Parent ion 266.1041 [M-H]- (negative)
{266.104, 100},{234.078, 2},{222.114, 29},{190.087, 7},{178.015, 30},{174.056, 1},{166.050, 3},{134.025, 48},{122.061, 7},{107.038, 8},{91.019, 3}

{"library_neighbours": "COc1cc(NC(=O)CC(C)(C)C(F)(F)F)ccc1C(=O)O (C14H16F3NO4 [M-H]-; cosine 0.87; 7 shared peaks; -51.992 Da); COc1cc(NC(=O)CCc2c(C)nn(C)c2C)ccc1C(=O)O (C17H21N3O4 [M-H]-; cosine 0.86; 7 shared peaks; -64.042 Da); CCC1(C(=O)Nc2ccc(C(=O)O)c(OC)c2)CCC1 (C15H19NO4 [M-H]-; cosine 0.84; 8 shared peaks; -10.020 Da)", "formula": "C13H17NO5", "rdbe": "6", "smiles": "CCC(OC)C(=O)Nc1ccc(C(=O)O)c(OC)c1", "name": "2-methoxy-4-(2-methoxybutanamido)benzoic acid", "instrument": "Bruker timsTOF Pro 2", "collision_energy": "20/40/60 eV combined", "ccs": "164.2"}
